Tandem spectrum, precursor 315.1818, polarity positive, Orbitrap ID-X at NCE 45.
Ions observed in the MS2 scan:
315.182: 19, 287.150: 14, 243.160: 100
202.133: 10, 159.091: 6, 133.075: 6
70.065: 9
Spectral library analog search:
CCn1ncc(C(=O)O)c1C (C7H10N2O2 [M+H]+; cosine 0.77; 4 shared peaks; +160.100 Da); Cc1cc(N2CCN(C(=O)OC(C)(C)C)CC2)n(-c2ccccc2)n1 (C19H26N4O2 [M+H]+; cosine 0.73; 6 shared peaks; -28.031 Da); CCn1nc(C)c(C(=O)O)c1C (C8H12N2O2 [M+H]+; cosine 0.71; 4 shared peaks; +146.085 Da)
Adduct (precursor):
[M+H]+
Molecular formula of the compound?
C17H22N4O2
From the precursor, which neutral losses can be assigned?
C2H4 (ethylene) to 287.150
Enter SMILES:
CCOC(=O)N1CCN(c2cc(C)nn2-c2ccccc2)CC1
